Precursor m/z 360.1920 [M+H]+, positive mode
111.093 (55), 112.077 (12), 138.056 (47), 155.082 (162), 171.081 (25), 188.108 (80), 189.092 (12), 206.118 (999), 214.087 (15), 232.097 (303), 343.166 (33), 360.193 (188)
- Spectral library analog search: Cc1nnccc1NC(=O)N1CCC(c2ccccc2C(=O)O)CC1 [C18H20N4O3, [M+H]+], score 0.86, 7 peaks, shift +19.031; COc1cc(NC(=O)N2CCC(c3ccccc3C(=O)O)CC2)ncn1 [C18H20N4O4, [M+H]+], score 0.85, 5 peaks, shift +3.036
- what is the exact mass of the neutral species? 359.1845
- Possible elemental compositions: C19H25N3O4 (+0.6 ppm), C15H29F3NO3P (+2.8 ppm), C12H25ClF3N7 (+9.8 ppm); 49 CHNOPSFCl formulas within 10 ppm
- Provide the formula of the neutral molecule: C19H25N3O4
- Main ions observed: 232.097 C13H14NO3+; 206.118 C12H16NO2+; 188.108 C12H14NO+; 155.082 C7H11N2O2+; 111.093 C6H11N2+
- In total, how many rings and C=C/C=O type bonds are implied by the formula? 9
- Tentative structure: NC(=O)C1CCC(NC(=O)N2CCC(c3ccccc3C(=O)O)CC2)C1
- Which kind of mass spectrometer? Bruker timsTOF Pro 2
- Collision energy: 20 eV
- CCS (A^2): 191.2
